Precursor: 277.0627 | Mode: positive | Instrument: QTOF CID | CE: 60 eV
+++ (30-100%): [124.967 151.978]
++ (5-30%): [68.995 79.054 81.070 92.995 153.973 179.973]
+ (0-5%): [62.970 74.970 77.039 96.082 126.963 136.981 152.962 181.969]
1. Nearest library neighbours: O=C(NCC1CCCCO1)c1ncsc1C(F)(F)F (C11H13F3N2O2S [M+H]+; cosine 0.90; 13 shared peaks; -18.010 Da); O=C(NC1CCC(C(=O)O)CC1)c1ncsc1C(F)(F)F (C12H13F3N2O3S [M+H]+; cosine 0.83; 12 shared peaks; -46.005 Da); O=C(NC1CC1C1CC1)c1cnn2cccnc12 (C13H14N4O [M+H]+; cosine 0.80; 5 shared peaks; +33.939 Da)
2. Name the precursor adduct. [M+H]+
3. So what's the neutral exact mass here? 276.0544
4. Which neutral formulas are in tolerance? C7H15Cl2FN4O2 (-0.7 ppm), C8H19Cl2N2O2P (-2.5 ppm), C11H11F3N2OS (+3.6 ppm), C9H18Cl2O5 (+8.3 ppm); 49 CHNOPSFCl formulas within 10 ppm
5. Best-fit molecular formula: C11H11F3N2OS
6. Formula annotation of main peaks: 179.973 C5HF3NOS+, 151.978 C4HF3NS+, 81.070 C6H9+, 79.054 C6H7+, 68.995 CF3+
7. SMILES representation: C(=O)(NC12CCCC1C2)c1ncsc1C(F)(F)F
